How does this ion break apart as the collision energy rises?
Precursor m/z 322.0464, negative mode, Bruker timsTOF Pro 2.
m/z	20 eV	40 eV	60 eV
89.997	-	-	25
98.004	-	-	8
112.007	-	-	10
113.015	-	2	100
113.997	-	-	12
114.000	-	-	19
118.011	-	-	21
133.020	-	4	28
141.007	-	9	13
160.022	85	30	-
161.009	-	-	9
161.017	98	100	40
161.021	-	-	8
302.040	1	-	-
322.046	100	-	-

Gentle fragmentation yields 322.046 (C17H9FN3OS-) as the main ion, while stronger fragmentation makes 113.015 (C7HN2-) the main ion.
ADDUCT	[M-H]-
FORMULA	C17H10FN3OS
SMILES	N#Cc1cc(F)ccc1NC(=O)c1cnc(-c2ccccc2)s1
NAME	N-(2-cyano-4-fluorophenyl)-2-phenyl-1,3-thiazole-5-carboxamide
